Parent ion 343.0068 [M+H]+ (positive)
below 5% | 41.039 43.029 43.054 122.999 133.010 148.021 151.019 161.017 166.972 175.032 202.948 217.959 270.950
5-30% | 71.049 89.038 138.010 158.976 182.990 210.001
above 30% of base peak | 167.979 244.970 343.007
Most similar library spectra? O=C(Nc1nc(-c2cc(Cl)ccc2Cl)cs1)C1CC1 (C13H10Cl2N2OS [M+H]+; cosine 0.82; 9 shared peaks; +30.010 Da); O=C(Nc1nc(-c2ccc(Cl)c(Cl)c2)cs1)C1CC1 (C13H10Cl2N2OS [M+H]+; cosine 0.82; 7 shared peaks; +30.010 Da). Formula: C14H12Cl2N2O2S. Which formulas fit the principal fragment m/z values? 244.970 C9H7Cl2N2S+, 71.049 C4H7O+. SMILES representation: c1(-c2csc(NC(=O)C3CCCO3)n2)ccc(Cl)cc1Cl. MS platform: Orbitrap ID-X, MSn scans merged into one pseudo-MS2. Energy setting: merged NCE 20/30/40/60.
